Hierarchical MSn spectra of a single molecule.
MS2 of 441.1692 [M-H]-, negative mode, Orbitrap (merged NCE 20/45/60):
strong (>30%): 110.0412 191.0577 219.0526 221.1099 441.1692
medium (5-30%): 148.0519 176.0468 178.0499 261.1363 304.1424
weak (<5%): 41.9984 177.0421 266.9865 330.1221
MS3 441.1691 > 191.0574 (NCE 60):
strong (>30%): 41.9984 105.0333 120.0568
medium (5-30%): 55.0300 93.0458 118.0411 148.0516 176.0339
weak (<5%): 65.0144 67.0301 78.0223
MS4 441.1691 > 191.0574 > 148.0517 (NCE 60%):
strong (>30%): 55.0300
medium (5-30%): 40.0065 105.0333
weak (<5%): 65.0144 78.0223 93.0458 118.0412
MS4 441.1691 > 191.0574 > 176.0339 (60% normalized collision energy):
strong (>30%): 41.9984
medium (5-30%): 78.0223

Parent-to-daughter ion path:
C21H22FN6O4- -(C13H15FN2O2)-> C8H7N4O2- -(CHNO)-> C7H6N3O-
C21H22FN6O4- -(C13H15FN2O2)-> C8H7N4O2- -(CH3)-> C7H4N4O2-
formula	C21H23FN6O4
smiles	Cn1c(=O)[nH]c(=O)c2[nH]c(CCC(=O)N3CCC(C(=O)Nc4cccc(F)c4)CC3)nc21
